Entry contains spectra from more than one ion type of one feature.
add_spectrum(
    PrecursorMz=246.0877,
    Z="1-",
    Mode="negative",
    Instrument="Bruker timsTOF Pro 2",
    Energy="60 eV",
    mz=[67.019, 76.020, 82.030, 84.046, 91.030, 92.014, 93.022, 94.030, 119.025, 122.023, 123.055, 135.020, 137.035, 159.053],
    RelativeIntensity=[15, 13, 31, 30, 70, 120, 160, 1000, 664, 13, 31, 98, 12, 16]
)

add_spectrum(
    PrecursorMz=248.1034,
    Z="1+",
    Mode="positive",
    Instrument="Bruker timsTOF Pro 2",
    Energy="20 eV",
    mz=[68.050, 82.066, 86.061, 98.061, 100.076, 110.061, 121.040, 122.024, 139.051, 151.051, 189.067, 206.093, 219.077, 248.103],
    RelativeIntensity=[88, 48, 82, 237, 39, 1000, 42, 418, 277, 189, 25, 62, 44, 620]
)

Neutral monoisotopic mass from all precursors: 247.0950 from 246.0877 as [M-H]-, 247.0961 from 248.1034 as [M+H]+.
Q: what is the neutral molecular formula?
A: C12H13N3O3
Q: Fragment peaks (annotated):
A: from the [M+H]+ precursor, 151.051 C7H7N2O2+, 139.051 C6H7N2O2+, 122.024 C6H4NO2+, 110.061 C6H8NO+, 98.061 C5H8NO+
Q: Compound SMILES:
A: Cc1noc(C)c1CNC(=O)c1ccc(O)nc1
